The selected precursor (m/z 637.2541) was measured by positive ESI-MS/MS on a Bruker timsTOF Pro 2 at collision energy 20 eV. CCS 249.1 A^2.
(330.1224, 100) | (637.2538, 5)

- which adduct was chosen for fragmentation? [2M+Na]+
- Proposed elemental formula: C18H17N3O2
- Which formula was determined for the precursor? C36H34N6NaO4+
